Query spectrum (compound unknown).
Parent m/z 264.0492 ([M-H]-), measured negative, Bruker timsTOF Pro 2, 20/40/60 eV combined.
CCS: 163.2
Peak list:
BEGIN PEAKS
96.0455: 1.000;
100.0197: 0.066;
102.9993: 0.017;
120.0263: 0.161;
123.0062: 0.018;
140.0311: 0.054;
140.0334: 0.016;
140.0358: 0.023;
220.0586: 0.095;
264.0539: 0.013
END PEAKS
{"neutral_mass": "265.0562", "formula": "C10H10F3NO4", "smiles": "O=C(CCC(F)(F)F)NCc1ccc(C(=O)O)o1"}
